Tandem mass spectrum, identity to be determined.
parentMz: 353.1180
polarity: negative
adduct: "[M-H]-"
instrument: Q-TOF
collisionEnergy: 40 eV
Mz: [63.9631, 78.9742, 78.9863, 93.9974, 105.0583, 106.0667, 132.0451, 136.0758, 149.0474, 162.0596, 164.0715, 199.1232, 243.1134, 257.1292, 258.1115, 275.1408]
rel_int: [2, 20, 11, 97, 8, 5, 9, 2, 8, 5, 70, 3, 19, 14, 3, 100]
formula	C16H22N2O5S
smiles	O=S(C)(=O)N1CCC(C(=O)Nc2cccc(C(=O)OC)c2C)CC1
